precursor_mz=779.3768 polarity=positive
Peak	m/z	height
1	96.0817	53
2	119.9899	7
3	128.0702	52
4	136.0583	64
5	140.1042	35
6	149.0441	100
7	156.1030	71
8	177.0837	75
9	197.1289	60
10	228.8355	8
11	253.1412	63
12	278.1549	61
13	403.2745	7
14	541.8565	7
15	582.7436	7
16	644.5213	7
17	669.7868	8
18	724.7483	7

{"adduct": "[2M+H]+", "formula": "C19H24FN5O3", "groups": "carboxylic acid; amide; benzene ring; piperidine; aryl fluoride", "smiles": "Cc1nnnn1C(Cc1ccc(F)cc1)C(=O)N1CCCC(CCC(=O)O)C1", "instrument": "Bruker timsTOF Pro 2", "collision_energy": "60 eV", "ccs": "272.7"}
